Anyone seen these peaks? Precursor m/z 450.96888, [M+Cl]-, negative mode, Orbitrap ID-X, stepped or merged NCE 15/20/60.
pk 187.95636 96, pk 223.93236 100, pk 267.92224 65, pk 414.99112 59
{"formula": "C16H14Cl2N2O5S", "precursor_ion": "C16H14Cl3N2O5S-", "class": "Benzene and substituted derivatives / Benzoic acids and derivatives", "smiles": "NS(=O)(=O)c1cc(C(=O)OCCNC(=O)c2ccccc2)c(Cl)cc1Cl"}
